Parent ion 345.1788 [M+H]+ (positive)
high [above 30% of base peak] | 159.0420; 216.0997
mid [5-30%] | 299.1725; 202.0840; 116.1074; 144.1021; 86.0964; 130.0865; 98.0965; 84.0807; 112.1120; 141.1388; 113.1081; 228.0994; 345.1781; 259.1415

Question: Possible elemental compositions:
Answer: C17H23F3N2O2 (+1.0 ppm), C22H26ClF (+2.4 ppm), C12H24ClF3N6 (+3.5 ppm), C23H21FN2 (+7.7 ppm), C12H30ClN4O3P (-8.4 ppm); 50 CHNOPSFCl formulas within 10 ppm
Question: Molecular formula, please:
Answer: C17H23F3N2O2
Question: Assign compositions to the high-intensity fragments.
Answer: 299.1725 C16H22F3N2+; 216.0997 C11H13F3N+; 202.0840 C10H11F3N+; 159.0420 C8H6F3+; 116.1074 C6H14NO+
Question: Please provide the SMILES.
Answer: CCC(C(=O)O)N1CCCN(Cc2ccc(C(F)(F)F)cc2)CC1
Question: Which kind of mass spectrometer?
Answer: Bruker timsTOF Pro 2
Question: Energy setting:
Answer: 40 eV
Question: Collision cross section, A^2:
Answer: 176.4
